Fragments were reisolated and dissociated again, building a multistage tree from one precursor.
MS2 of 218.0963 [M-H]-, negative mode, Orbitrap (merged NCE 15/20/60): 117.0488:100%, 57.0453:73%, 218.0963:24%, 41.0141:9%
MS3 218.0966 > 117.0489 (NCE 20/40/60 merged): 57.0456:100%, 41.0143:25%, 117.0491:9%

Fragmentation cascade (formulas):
C8H16N3O2S- -(C4H7NO2)-> C4H9N2S-
FORMULA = C8H17N3O2S
CLASS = Organic acids and derivatives / Carboxylic acids and derivatives
SMILES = CC(N)=NCCSCCC(N)C(=O)O
